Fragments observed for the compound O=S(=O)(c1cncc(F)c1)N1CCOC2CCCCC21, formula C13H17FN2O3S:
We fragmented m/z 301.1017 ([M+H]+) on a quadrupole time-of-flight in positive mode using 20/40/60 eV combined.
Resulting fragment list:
69.070:4 72.045:4 79.054:2 81.070:4 86.040:3 97.032:13 98.040:17 110.096:2 112.112:2 114.035:7 138.092:9 140.107:100 162.002:9 301.102:30
Collision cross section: 167.7
